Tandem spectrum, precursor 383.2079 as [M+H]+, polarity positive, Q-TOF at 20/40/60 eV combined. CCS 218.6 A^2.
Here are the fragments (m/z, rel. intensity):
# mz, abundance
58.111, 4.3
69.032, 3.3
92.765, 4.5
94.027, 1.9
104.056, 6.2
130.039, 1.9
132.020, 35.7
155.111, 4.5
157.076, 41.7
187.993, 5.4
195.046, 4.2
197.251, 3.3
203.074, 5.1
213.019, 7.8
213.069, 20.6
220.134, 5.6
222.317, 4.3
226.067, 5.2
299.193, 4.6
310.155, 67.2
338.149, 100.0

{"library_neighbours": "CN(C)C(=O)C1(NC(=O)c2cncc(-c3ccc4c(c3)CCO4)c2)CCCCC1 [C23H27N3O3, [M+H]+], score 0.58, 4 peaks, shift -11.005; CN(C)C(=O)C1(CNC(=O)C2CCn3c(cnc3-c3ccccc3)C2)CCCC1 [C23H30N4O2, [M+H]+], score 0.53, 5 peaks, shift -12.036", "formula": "C21H26N4O3", "precursor_ion": "C21H27N4O3+", "smiles": "CN(C)C(=O)C1(CNC(=O)c2ccc(-c3nc(C4CC4)no3)cc2)CCCC1"}
